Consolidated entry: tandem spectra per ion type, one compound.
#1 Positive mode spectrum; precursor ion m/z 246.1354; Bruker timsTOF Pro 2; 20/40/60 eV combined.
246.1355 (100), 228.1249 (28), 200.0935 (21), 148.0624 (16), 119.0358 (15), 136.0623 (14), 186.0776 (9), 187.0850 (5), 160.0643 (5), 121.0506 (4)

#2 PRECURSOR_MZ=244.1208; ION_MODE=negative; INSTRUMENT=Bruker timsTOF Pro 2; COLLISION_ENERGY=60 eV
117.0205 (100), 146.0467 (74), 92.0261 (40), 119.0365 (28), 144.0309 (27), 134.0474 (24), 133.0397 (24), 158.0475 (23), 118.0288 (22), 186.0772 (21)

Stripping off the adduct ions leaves 245.1281 from 246.1354 as [M+H]+, 245.1281 from 244.1208 as [M-H]-.
FORMULA: C12H15N5O
FRAGMENTS: from the [M+H]+ precursor, 228.1249 C12H14N5+, 200.0935 C10H10N5+, 148.0624 C6H6N5+, 136.0623 C5H6N5+, 119.0358 C5H3N4+
SMILES: C1CC(O)C2C1CCN2c1ncnc2nc[nH]c12
NAME: rac-(3aR,6R,6aS)-1-(7H-purin-6-yl)-octahydrocyclopenta[b]pyrrol-6-ol
